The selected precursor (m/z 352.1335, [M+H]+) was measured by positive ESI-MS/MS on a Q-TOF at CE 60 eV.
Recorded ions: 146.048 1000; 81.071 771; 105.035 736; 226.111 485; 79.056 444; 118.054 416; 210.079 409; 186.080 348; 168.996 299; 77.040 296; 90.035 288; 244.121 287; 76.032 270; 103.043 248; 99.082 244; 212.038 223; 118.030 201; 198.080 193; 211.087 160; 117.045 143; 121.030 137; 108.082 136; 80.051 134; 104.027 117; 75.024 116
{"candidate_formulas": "C16H21N3O4S (+2.7 ppm), C10H23F2N3O6S (-3.8 ppm), C16H18FN3O5 (+9.0 ppm); 75 CHNOPSFCl formulas within 10 ppm", "formula": "C16H21N3O4S", "fragments": "244.121 C14H16N2O2+, 146.048 C8H6N2O+, 118.054 C7H6N2+, 99.082 C6H11O+, 81.071 C6H9+, 79.056 C6H7+, 77.040 C6H5+, 76.032 C6H4+", "smiles": "C1(C)(c2nnc(-c3cccc(S(=O)(=O)N(C)C)c3)o2)CCOCC1"}
